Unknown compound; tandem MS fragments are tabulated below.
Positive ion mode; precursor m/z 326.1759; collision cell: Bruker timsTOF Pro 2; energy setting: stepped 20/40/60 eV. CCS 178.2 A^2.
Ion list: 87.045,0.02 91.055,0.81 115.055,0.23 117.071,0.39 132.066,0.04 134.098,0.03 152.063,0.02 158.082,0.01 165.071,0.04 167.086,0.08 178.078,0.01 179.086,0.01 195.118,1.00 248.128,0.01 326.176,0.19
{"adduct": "[M+H]+", "neutral_mass": "325.1678", "precursor_ion": "C20H24NO3+", "fragments": "195.118 C15H15+; 117.071 C9H9+; 91.055 C7H7+", "diagnostic_ions": "91.055 = benzyl/tropylium", "formula": "C20H23NO3", "rdbe": "10", "groups": "amide; benzene ring", "smiles": "C(=O)(NC(C)C(c1ccccc1)c1ccccc1)C1COCCO1"}
